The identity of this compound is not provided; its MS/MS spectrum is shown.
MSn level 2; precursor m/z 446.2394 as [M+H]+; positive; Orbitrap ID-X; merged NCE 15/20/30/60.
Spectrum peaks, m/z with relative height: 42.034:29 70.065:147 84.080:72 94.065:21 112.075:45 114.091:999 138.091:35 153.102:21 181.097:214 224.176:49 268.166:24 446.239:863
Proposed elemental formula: C22H31N5O5
Which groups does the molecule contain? amide, methoxy, tertiary amine, aniline nitrogen, benzene ring, piperidine, morpholine
Compound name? 1-[3-(3,4-DIMETHOXYPHENYL)-1,2,4-OXADIAZOL-5-YL]-N-[2-(MORPHOLIN-4-YL)ETHYL]PIPERIDINE-4-CARBOXAMIDE
Report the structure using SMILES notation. COc1ccc(-c2noc(N3CCC(C(=O)NCCN4CCOCC4)CC3)n2)cc1OC
